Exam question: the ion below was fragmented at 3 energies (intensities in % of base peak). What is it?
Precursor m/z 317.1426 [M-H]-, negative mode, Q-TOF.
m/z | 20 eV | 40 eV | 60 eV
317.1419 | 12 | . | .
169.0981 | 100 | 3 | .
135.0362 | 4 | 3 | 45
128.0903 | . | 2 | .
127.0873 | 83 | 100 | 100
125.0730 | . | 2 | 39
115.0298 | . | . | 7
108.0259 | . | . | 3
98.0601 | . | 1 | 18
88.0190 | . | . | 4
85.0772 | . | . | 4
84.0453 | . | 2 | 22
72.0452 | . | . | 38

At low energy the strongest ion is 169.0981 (C8H13N2O2-), but at high energy 127.0873 (C6H11N2O-) outgrows it.
1. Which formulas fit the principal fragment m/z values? 169.0981 C8H13N2O2-, 135.0362 C7H4FN2-, 127.0873 C6H11N2O-, 98.0601 C5H8NO-, 84.0453 C4H6NO-, 72.0452 C3H6NO-
2. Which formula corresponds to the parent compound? C16H19FN4O2
3. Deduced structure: CC(=O)N1CCN(C(=O)CCNc2ccc(F)cc2C#N)CC1
